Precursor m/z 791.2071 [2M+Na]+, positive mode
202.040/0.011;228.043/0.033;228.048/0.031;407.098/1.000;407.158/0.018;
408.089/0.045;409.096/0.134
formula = C19H20N4OS2
smiles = O=C(CSc1nncn1CCc1cccs1)N1CCc2ccccc2C1
instrument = Bruker timsTOF Pro 2
collision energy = 20/40/60 eV combined
ccs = 269.8
